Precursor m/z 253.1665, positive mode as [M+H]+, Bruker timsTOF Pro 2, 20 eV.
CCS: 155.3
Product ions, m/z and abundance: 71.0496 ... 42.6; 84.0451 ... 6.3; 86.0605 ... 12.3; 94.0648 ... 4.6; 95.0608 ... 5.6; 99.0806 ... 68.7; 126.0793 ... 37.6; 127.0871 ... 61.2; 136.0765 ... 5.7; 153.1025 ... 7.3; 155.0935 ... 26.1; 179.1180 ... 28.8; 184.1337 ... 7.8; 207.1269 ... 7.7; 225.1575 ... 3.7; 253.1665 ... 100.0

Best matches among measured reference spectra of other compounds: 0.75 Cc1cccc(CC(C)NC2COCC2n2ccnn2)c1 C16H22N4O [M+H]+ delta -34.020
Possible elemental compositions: C9H21FN4O3 (-2.2 ppm), C12H20N4O2 (+2.4 ppm), C10H25N2O3P (-4.2 ppm), C11H25ClN2O2 (-4.9 ppm), C11H24O6 (+7.7 ppm); 6 CHNOPSFCl formulas within 10 ppm
Which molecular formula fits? C12H20N4O2
Structure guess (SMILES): C1C(NC2COCC2n2ccnn2)CC1OCC
